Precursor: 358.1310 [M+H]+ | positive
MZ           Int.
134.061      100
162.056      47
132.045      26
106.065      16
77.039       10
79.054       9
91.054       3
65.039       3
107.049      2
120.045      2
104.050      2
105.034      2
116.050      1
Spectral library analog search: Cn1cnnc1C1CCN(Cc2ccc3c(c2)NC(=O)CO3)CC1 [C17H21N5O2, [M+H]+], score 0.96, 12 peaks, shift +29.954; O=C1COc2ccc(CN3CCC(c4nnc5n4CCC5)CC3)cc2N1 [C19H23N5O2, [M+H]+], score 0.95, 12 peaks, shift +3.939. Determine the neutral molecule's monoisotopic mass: 357.1244. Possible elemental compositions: C11H24ClN5O4S (-0.1 ppm), C13H21F2NO8 (+0.6 ppm), C19H20ClN3O2 (-1.9 ppm), C12H16F5N5O2 (+3.7 ppm); 71 CHNOPSFCl formulas within 10 ppm. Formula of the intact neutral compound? C19H20ClN3O2. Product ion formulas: 162.056 C9H8NO2+, 134.061 C8H8NO+, 132.045 C8H6NO+, 106.065 C7H8N+, 77.039 C6H5+. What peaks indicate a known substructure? 107.049 = hydroxybenzyl; 91.054 = benzyl/tropylium; 77.039 = phenyl. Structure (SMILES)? O=C1COc2ccc(CN3CCN(c4ccc(Cl)cc4)CC3)cc2N1. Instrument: Bruker timsTOF Pro 2. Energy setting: 60 eV. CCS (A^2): 194.6.
